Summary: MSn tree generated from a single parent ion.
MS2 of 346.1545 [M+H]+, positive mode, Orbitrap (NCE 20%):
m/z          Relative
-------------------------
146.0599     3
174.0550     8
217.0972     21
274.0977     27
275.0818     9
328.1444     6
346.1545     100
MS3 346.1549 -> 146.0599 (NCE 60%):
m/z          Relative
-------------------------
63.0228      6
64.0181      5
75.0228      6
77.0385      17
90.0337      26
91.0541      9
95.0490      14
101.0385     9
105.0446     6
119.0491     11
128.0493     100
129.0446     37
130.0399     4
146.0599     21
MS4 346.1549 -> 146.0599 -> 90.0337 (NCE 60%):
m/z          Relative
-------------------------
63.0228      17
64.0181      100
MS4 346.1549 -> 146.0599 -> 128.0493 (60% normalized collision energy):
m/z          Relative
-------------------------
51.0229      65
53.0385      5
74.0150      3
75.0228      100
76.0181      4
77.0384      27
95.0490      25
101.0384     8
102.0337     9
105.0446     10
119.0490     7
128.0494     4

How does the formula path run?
C21H20N3O2+ -(C12H12N2O)-> C9H8NO+ -(C3H4O)-> C6H4N+
C21H20N3O2+ -(C12H12N2O)-> C9H8NO+ -(H2O)-> C9H6N+
1. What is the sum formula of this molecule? C21H19N3O2
2. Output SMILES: CCC1COC(c2ccccc2NC(=O)c2ccc3ccccc3n2)=N1
